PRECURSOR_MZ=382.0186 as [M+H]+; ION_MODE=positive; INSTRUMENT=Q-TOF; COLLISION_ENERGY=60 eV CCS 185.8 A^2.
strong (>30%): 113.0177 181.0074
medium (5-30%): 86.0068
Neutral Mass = 381.0106
Formula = C16H13Cl2N3O2S
Smiles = c1(Cl)cc(Cl)cc2c1CCN(C(=O)c1cnc3n(c1=O)CCS3)C2
